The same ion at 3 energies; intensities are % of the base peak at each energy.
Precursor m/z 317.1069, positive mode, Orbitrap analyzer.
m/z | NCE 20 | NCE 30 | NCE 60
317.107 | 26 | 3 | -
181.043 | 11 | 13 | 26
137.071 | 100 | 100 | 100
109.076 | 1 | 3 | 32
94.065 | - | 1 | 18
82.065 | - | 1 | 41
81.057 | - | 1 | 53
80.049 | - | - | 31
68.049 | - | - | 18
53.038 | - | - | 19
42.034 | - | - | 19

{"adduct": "[M+H]+", "fragments": "181.043 C8H9N2OS+, 137.071 C7H9N2O+, 109.076 C6H9N2+", "formula": "C15H16N4O2S", "smiles": "COc1ncc(Cn2cnc3sc(C)c(C)c3c2=O)c(C)n1"}
